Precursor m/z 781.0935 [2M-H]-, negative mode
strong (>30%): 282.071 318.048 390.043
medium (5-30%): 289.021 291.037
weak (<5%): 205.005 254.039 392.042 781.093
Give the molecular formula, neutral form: C16H14ClN5O3S. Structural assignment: O=C(O)Cn1cc(C=C(Cl)c2nc3sc4c(c3c(=O)[nH]2)CCCC4)nn1. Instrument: Bruker timsTOF Pro 2. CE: stepped 20/40/60 eV. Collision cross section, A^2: 262.6.
